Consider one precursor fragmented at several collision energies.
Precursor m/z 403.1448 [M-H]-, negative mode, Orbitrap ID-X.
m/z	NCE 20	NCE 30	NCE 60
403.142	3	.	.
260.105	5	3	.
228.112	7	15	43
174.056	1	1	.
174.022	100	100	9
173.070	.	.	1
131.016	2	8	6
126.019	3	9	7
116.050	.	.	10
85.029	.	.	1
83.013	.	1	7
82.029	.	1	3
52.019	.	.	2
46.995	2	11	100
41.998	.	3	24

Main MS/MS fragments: 46.995 CH3S-; 41.998 CNO-
Composition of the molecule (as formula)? C19H24N4O4S
Candidate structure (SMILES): CSCCC(NC(=O)N1CCN(C(=O)c2c[nH]c3ccccc23)CC1)C(=O)O
